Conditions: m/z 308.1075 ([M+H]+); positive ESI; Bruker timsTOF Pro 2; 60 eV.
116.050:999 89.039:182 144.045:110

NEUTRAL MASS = 307.0991
FORMULA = C14H17N3O3S
FRAGMENTS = 144.045 C9H6NO+; 116.050 C8H6N+
RDBE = 8
SMILES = NS(=O)(=O)CC1CCN(C(=O)c2cccc3cc[nH]c23)C1
NAME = [1-(1H-indole-7-carbonyl)pyrrolidin-3-yl]methanesulfonamide
